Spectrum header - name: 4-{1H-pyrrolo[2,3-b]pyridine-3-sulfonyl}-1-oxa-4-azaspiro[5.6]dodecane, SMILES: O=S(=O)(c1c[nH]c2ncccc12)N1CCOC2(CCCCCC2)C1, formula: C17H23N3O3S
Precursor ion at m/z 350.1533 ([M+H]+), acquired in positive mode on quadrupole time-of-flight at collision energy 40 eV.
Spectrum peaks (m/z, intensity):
[67.054 3 C5H7+, 72.044 4 C3H6NO+, 92.050 4 C6H6N+, 97.101 5 C7H13+, 109.102 16 C8H13+, 118.053 36 C7H6N2+, 119.061 86 C7H7N2+, 133.040 3, 134.048 2, 135.056 78, 138.128 4 C9H16N+, 165.012 5 C7H5N2OS+, 166.124 7 C10H16NO+, 167.028 3, 168.139 100 C10H18NO+, 181.007 6 C7H5N2O2S+, 183.023 32, 240.044 5, 350.153 41 C17H24N3O3S+]
